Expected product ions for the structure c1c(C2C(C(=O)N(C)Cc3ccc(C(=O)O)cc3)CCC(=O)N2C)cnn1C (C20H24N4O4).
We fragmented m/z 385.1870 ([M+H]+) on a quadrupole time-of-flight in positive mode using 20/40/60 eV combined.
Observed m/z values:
+++ over 30% | 220.109 [C11H14N3O2+]
++ 5 to 30% | 107.051 [C7H7O+],119.062 [C7H7N2+],121.077 [C7H9N2+],124.088 [C6H10N3+],135.049,147.056 [C8H7N2O+],178.098 [C9H12N3O+],189.067 [C10H9N2O2+],192.114 [C10H14N3O+],367.177 [C20H23N4O3+],385.188 [C20H25N4O4+]
+ up to 5% | 133.077 [C8H9N2+],161.072 [C9H9N2O+],336.135 [C19H18N3O3+],354.146 [C19H20N3O4+]
CCS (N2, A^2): 186.1
